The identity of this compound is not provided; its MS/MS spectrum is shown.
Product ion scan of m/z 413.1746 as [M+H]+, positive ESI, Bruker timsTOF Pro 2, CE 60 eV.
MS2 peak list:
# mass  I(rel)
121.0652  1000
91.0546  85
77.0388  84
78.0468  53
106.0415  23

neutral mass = 412.1666
precursor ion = C22H26ClN4O2+
fragments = 121.0652 C8H9O+; 91.0546 C7H7+; 77.0388 C6H5+
diagnostic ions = 121.0652 = methoxybenzyl; 91.0546 = benzyl/tropylium; 77.0388 = phenyl
formula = C22H25ClN4O2
rdbe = 12
groups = methoxy, tertiary amine, benzene ring, pyridine, pyrimidine, aryl chloride
smiles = COc1ccc(CN2CCCN(Cc3cc(=O)n4cc(Cl)ccc4n3)CC2)cc1
